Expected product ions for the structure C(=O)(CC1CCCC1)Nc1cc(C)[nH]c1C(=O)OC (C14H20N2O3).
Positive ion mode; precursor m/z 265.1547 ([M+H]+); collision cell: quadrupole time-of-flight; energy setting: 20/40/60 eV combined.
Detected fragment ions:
intense (over 30%): 123.0557 [C6H7N2O+]. moderate (5 to 30%): 83.0855 [C6H11+] 95.0606 [C5H7N2+] 155.0821 [C7H11N2O2+] 233.1292 [C13H17N2O2+]. faint (up to 5%): 111.0808 [C7H11O+] 247.1449 [C14H19N2O2+].
CCS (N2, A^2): 163.5
